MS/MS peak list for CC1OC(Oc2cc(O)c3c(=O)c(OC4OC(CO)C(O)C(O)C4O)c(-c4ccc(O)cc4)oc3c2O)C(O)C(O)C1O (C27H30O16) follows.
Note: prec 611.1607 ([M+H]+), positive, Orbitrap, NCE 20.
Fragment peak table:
high [above 30% of base peak]: 303.0498
mid [5-30%]: 449.1075
low [below 5%]: 85.0280
